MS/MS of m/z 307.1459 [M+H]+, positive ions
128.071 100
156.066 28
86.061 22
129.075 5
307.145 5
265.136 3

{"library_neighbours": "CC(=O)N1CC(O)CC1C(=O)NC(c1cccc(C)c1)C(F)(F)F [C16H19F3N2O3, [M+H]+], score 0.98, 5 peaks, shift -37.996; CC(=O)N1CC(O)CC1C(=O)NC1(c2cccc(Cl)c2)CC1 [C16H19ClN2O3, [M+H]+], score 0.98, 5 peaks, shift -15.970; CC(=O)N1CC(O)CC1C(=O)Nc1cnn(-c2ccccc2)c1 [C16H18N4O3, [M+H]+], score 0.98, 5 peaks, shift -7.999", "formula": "C16H19FN2O3", "precursor_ion": "C16H20FN2O3+", "groups": "amide, alcohol, benzene ring, pyrrolidine, aryl fluoride", "smiles": "CC(=O)N1CC(O)CC1C(=O)NC1(c2ccccc2F)CC1", "instrument": "Bruker timsTOF Pro 2", "collision_energy": "20 eV", "ccs": "166.9"}
